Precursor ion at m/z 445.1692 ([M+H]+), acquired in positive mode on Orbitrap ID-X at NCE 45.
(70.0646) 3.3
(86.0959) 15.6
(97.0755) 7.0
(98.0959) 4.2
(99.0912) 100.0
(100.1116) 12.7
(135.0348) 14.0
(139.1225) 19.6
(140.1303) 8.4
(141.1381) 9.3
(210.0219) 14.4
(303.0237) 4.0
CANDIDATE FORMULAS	C22H25FN4O3S (-2.7 ppm), C20H24F4N4OS (+2.8 ppm), C13H27F2N8O3PS (-3.0 ppm); 113 CHNOPSFCl formulas within 5 ppm
FORMULA	C22H25FN4O3S
FRAGMENTS	141.1381 C8H17N2+; 140.1303 C8H16N2+; 139.1225 C8H15N2+; 135.0348 C7H4FN2+; 100.1116 C6H14N+; 99.0912 C5H11N2+; 97.0755 C5H9N2+; 86.0959 C5H12N+
RDBE	12
SMILES	CCCCN1CCN(S(=O)(=O)c2ccccc2-c2nc(-c3ccc(F)cc3)no2)CC1
NAME	1-BUTYL-4-{2-[3-(4-FLUOROPHENYL)-1,2,4-OXADIAZOL-5-YL]BENZENESULFONYL}PIPERAZINE
